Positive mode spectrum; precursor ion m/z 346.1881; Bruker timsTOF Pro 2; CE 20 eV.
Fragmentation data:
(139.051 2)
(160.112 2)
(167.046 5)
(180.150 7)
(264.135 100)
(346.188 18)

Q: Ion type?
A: [M+H]+
Q: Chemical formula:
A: C17H23N5O3
Q: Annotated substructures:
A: amide, piperidine, pyrazole, pyrimidine
Q: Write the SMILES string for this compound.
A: Cc1cnn(CC2CCCCN2C(=O)Cn2ccc(=O)n(C)c2=O)c1
